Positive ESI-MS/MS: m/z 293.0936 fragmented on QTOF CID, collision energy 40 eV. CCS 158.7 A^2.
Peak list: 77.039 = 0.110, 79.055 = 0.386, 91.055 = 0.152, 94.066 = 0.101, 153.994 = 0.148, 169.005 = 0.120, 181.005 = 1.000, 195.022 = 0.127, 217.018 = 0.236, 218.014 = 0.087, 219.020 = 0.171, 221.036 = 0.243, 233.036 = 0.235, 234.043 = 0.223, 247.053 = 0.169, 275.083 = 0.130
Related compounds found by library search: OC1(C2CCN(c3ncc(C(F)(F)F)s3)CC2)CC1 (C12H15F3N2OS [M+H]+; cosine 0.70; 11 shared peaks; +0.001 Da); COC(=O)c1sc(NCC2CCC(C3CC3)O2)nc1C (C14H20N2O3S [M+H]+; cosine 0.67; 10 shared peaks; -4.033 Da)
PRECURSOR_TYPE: [M+H]+
Composition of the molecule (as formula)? C12H15F3N2OS
MS2 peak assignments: 221.036 C8H8F3N2S+; 181.005 C5H4F3N2S+; 79.055 C6H7+
Structure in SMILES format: OC1(C2CC2)CCCN(c2ncc(C(F)(F)F)s2)C1
What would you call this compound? 3-cyclopropyl-1-[5-(trifluoromethyl)-1,3-thiazol-2-yl]piperidin-3-ol
